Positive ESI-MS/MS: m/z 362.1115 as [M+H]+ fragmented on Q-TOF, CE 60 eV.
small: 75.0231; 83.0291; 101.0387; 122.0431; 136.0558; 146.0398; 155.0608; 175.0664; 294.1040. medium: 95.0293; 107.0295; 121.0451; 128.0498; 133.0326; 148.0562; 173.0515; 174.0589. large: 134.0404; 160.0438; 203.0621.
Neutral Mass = 361.1038
Precursor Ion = C18H15F3N3O2+
Fragments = 175.0664 C10H8FN2+, 174.0589 C10H7FN2+, 155.0608 C10H7N2+, 134.0404 C8H5FN+, 133.0326 C8H4FN+, 107.0295 C7H4F+, 95.0293 C6H4F+
Formula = C18H14F3N3O2
Rdbe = 12
Groups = amide, benzene ring, pyrazole, aryl fluoride
Smiles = Cc1cc(C(=O)Nc2ccc(OC(F)F)cc2)nn1-c1ccc(F)cc1
Name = N-[4-(difluoromethoxy)phenyl]-1-(4-fluorophenyl)-5-methyl-1H-pyrazole-3-carboxamide
